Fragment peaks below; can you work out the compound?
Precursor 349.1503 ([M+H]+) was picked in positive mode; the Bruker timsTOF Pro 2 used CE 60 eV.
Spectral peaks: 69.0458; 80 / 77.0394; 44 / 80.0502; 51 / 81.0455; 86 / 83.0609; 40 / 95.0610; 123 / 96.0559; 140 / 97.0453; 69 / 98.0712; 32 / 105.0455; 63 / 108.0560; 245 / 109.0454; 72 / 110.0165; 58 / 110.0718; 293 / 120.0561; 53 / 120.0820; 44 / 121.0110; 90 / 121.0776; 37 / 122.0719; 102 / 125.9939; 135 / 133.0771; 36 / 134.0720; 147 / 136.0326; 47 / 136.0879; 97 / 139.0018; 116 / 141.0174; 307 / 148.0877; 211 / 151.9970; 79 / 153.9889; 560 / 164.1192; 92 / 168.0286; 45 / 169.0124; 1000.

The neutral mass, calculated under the [M+H]+ assumption, is 349.1503 - 1.0073 = 348.1430 Da.
Neutral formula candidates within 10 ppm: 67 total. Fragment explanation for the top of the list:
C14H22F2N4O2S -0.4 ppm, 100%
C15H26FN2O2PS -1.8 ppm, 100%
C17H21FN4OS +2.9 ppm, 100%
C16H23ClF2N2O2 +4.1 ppm, 100%
C14H19F3N4O3 +6.0 ppm, 100%
Coverage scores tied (C17H21FN4OS, C14H19F3N4O3); formula set to C17H21FN4OS (+2.9 ppm, RDBE 9).
Product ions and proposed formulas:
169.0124 C8H6FOS+, loss of C9H16N4
141.0174 C7H6FS+, loss of C10H16N4O
110.0718 C5H8N3+, loss of C12H14FNOS
108.0560 C5H6N3+, loss of C12H16FNOS
96.0559 C4H6N3+, loss of C13H16FNOS
Which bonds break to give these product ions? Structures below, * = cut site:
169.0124 *C(=O)c1c(F)cccc1SC
141.0174 *c1c(F)cccc1SC
96.0559 *N(*)c1ccnn1C
All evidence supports C17H21FN4OS with the connectivity c1ccc(SC)c(C(=O)NC2CCCN(c3ccnn3C)C2)c1F.
